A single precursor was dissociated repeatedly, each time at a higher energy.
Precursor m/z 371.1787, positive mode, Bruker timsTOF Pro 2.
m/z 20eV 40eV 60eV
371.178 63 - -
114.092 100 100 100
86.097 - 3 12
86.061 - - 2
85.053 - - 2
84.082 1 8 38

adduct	[M+H]+
fragments	114.092 C6H12NO+, 86.097 C5H12N+, 84.082 C5H10N+
formula	C18H24F2N2O4
smiles	CCN1CCOCC1C(=O)N1CCOC(c2cccc(OC(F)F)c2)C1
